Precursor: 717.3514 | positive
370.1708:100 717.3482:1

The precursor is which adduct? [2M+Na]+. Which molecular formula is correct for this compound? C16H24F3N3O2. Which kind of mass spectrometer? Bruker timsTOF Pro 2. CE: 20 eV. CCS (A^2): 263.2.
